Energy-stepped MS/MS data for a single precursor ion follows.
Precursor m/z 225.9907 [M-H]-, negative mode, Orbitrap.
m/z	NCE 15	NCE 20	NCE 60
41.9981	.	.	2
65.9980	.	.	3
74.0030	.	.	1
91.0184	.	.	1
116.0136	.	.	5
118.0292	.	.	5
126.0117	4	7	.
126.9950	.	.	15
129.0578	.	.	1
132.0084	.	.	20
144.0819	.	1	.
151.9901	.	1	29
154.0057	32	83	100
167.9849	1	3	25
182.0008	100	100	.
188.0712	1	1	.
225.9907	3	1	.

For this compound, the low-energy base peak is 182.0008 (C8H5ClNO2-) and the high-energy base peak is 154.0057 (C7H5ClNO-).
1. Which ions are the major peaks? 182.0008 C8H5ClNO2-; 167.9849 C7H3ClNO2-; 154.0057 C7H5ClNO-; 151.9901 C7H3ClNO-; 132.0084 C7H2NO2-
2. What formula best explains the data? C9H6ClNO4
3. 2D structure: O=C(O)Cn1c(=O)oc2ccc(Cl)cc21
